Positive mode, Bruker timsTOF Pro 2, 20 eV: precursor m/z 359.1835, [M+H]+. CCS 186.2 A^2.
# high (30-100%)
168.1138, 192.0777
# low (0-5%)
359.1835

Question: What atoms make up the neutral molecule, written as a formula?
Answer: C17H22N6O3
Question: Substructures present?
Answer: amide; urea; pyridine; piperidine
Question: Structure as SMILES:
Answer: Cc1noc(C2CCCN(C(=O)Nc3ccnc(C(=O)N(C)C)c3)C2)n1
